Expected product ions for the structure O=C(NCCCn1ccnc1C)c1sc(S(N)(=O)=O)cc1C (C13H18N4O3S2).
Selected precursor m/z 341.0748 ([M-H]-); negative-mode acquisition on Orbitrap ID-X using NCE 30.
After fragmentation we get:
92.050 5
144.056 4
170.027 4
175.984 100
216.989 5
341.072 6
